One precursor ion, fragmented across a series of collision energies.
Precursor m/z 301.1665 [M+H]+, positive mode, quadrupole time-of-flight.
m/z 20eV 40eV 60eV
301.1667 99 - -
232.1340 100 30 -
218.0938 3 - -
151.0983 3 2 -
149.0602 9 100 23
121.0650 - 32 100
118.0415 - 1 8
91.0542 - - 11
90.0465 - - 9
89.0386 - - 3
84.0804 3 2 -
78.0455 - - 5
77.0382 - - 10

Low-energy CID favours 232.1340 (C14H18NO2+), whereas high-energy CID favours 121.0650 (C8H9O+).
Major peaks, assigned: 232.1340 C14H18NO2+; 149.0602 C9H9O2+; 121.0650 C8H9O+; 91.0542 C7H7+; 77.0382 C6H5+
Provide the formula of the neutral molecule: C16H20N4O2
Give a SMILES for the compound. COC(=O)c1ccc(CN2CCCCC2c2nnc[nH]2)cc1
